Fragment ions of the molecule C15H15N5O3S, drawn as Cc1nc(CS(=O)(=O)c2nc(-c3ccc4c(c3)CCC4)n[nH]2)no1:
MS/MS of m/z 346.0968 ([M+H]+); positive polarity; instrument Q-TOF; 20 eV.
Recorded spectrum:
mass	I(rel)	assignment
144.081	36
145.065	8
186.103	31	C11H12N3+
213.115	3
227.130	2
232.055	7	C11H10N3OS+
240.125	3
250.065	18	C11H12N3O2S+
346.097	100	C15H16N5O3S+
